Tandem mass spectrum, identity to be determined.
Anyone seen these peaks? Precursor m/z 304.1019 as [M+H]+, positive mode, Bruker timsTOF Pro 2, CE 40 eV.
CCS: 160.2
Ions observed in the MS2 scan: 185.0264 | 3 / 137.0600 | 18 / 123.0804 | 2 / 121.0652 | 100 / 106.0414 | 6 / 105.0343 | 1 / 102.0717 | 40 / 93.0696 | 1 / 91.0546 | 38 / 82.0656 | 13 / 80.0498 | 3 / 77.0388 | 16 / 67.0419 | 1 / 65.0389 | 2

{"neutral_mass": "303.0941", "fragments": "121.0652 C8H9O+, 102.0717 C5H9FN+, 91.0546 C7H7+, 82.0656 C5H8N+, 77.0388 C6H5+", "formula": "C13H18FNO4S", "rdbe": "5", "groups": "alcohol; methoxy; sulfonamide; benzene ring; pyrrolidine", "name": "[(2S,4S)-4-fluoro-1-(4-methoxy-2-methylbenzenesulfonyl)pyrrolidin-2-yl]methanol", "smiles": "COc1ccc(S(=O)(=O)N2CC(F)CC2CO)c(C)c1"}
